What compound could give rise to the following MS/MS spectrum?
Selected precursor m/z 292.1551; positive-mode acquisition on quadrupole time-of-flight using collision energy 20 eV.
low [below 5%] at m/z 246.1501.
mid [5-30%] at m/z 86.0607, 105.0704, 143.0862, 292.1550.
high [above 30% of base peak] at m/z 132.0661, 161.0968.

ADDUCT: [M+H]+
FORMULA: C16H21NO4
SMILES: Cc1ccc(CCCC(=O)N2CCOC(C(=O)O)C2)cc1
